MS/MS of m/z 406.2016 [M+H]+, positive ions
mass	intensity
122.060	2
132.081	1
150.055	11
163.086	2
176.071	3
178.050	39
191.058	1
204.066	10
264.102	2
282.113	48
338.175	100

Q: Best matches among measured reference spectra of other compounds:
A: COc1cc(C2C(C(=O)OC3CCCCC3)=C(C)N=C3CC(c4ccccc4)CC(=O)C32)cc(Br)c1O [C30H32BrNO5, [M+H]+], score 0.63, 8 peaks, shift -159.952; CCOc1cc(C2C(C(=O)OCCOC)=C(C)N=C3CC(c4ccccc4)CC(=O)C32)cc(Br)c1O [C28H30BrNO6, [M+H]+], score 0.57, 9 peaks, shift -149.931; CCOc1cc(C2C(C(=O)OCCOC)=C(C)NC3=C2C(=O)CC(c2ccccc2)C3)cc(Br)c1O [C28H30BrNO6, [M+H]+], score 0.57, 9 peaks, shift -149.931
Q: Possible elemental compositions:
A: C17H29ClFN5O3 (+0.1 ppm), C25H27NO4 (+0.8 ppm), C18H24F5N5 (-2.1 ppm), C17H31N3O6S (+2.4 ppm), C17H31F4NO3S (-4.3 ppm); 47 CHNOPSFCl formulas within 5 ppm
Q: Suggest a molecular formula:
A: C25H27NO4
Q: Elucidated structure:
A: CCCCOC(=O)C1=C(C)NC2=C(C(=O)CC(c3ccccc3)C2)C1c1ccco1
Q: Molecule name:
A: butyl 4-(furan-2-yl)-2-methyl-5-oxo-7-phenyl-1,4,5,6,7,8-hexahydroquinoline-3-carboxylate
Q: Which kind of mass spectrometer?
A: Orbitrap ID-X
Q: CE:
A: NCE 20/30/60 merged
